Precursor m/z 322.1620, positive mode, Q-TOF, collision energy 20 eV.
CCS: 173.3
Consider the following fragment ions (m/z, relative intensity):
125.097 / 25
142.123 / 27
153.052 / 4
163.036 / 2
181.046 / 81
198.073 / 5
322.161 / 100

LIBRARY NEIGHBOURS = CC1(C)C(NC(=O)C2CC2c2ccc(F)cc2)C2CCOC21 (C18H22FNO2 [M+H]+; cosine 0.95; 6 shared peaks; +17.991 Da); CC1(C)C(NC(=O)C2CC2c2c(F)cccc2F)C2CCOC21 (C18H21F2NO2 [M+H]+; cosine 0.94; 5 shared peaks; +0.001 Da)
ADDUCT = [M+H]+
CANDIDATE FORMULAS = C13H19N7O3 (-0.7 ppm), C18H21F2NO2 (+2.1 ppm), C13H22ClF2N5 (+4.8 ppm), C13H21F6NO (+6.2 ppm), C17H23NO5 (-9.0 ppm); 30 CHNOPSFCl formulas within 10 ppm
FORMULA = C18H21F2NO2
FRAGMENTS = 198.073 C10H10F2NO+; 181.046 C10H7F2O+; 153.052 C9H7F2+; 142.123 C8H16NO+; 125.097 C8H13O+
SMILES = CC1(C)C(NC(=O)C2CC2c2ccc(F)cc2F)C2CCOC21
